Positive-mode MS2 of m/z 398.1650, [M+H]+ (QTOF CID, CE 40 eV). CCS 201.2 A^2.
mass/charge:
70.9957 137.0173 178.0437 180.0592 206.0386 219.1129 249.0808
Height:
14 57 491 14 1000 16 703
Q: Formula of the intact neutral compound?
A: C20H23N5O2S
Q: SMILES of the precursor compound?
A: C1CNCC(c2ccccc2OC)N1C(=O)c1sc(-c2cnn(C)c2)nc1C
